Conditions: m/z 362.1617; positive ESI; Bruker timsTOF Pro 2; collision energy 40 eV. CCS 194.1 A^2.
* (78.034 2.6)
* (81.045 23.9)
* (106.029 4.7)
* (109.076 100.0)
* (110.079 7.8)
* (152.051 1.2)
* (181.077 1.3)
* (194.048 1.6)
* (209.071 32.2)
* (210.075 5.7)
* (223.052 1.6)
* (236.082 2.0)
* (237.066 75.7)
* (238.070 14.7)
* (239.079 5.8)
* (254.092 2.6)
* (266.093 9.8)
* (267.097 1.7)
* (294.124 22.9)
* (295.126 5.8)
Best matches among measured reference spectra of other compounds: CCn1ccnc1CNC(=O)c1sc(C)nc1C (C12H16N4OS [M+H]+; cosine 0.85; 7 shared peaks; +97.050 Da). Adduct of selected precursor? [M+H]+. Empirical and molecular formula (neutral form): C20H19N5O2. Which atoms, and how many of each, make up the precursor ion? C20H20N5O2+. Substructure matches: amide; benzene ring; pyridine; pyrazole. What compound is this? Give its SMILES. Cc1noc2nc(-c3ccccc3)cc(C(=O)NCCCn3cccn3)c12.
